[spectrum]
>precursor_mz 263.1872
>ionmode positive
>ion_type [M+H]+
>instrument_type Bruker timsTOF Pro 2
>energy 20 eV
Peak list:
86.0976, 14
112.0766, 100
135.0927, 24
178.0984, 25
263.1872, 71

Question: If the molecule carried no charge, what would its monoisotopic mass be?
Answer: 262.1794
Question: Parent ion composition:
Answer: C14H23N4O+
Question: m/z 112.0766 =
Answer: C6H10NO+
Question: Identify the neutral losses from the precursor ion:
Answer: C5H11N (piperidine) to 178.0984
Question: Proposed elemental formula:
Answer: C14H22N4O
Question: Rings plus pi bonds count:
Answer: 6
Question: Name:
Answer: N-(3-methyl-4,5,6,7-tetrahydro-1H-indazol-5-yl)piperidine-1-carboxamide
Question: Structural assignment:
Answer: Cc1n[nH]c2c1CC(NC(=O)N1CCCCC1)CC2
